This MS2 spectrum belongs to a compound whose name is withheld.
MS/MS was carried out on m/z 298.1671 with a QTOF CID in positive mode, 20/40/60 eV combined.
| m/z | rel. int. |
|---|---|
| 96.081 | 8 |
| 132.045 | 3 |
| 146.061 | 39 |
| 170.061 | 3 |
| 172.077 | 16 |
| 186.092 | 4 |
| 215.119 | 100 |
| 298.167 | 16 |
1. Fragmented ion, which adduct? [M+H]+
2. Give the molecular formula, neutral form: C16H19N5O
3. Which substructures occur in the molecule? tertiary amine, benzene ring, piperidine
4. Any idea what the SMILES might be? Cn1cnnc1CN1CCCC(c2nc3ccccc3o2)C1
5. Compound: 2-{1-[(4-methyl-4H-1,2,4-triazol-3-yl)methyl]piperidin-3-yl}-1,3-benzoxazole
